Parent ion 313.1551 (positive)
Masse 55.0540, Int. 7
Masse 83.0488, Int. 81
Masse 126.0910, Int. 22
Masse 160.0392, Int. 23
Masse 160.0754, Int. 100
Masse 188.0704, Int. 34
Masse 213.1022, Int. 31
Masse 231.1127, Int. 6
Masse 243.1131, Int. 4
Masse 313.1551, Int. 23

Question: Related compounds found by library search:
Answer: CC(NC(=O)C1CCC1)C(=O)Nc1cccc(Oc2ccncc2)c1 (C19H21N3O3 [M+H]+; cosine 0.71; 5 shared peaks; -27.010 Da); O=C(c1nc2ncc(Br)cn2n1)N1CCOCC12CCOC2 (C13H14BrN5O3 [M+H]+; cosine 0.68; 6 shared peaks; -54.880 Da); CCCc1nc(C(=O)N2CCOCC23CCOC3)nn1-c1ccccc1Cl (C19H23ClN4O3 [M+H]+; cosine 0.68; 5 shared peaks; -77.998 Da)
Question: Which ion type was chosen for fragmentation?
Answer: [M+H]+
Question: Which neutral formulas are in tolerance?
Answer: C18H20N2O3 (+1.4 ppm), C16H22F2N2S (+2.1 ppm), C15H27ClF2S (-3.8 ppm); 19 CHNOPSFCl formulas within 5 ppm
Question: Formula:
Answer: C18H20N2O3
Question: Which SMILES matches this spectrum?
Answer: Cc1cc(C(=O)N2CCOCC23CCOC3)nc2ccccc12
Question: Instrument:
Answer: Orbitrap ID-X
Question: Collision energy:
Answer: NCE 30
